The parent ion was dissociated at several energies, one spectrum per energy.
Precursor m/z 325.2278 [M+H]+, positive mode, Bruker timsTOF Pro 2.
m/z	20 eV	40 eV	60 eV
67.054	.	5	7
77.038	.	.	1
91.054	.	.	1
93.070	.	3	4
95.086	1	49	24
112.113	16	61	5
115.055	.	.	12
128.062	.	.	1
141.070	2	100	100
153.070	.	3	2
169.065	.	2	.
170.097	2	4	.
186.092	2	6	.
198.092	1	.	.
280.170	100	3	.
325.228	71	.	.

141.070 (C11H9+) becomes the base peak at high energy, while 280.170 (C19H22NO+) holds that role at low energy.
Q: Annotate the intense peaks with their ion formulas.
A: 280.170 C19H22NO+, 141.070 C11H9+, 112.113 C7H14N+, 95.086 C7H11+
Q: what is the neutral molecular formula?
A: C21H28N2O
Q: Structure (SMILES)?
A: CN(C)C1(CNC(=O)Cc2cccc3ccccc23)CCCCC1
Q: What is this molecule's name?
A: N-{[1-(dimethylamino)cyclohexyl]methyl}-2-(naphthalen-1-yl)acetamide
